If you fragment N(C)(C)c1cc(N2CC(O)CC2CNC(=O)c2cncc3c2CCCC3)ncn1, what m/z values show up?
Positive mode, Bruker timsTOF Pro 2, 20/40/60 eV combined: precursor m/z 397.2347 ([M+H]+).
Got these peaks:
S >30%: 397.2353 [C21H29N6O2+]; 221.1401 [C11H17N4O+]; 160.0761 [C10H10NO+]
M 5-30%: 238.1666 [C11H20N5O+]; 203.1295 [C11H15N4+]; 181.1089 [C8H13N4O+]; 132.0813 [C9H10N+]; 117.0575 [C8H7N+]
W <5%: 379.2247 [C21H27N6O+]; 139.0984 [C6H11N4+]
